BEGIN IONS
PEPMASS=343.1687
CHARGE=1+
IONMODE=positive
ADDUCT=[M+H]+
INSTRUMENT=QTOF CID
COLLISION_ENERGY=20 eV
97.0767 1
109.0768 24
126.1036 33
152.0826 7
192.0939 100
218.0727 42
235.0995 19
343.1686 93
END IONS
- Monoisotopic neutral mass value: 342.1604
- What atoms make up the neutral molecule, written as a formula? C17H19FN6O
- Structure, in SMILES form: Cc1cc(NC(=O)NCCc2ccnn2C)nn1-c1cccc(F)c1
- What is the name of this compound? 3-[1-(3-fluorophenyl)-5-methyl-1H-pyrazol-3-yl]-1-[2-(1-methyl-1H-pyrazol-5-yl)ethyl]urea
